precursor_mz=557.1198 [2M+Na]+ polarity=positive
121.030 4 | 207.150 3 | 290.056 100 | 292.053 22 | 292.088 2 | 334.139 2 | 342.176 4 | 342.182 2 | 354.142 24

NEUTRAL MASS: 267.0662
FORMULA: C13H14ClNO3
PRECURSOR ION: C26H28Cl2N2NaO6+
SMILES: Cc1cc(Cl)ccc1C(=O)N1CCC(C(=O)O)C1
NAME: 1-(4-chloro-2-methylbenzoyl)pyrrolidine-3-carboxylic acid
INSTRUMENT: Bruker timsTOF Pro 2
COLLISION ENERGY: 20/40/60 eV combined
CCS: 230.4
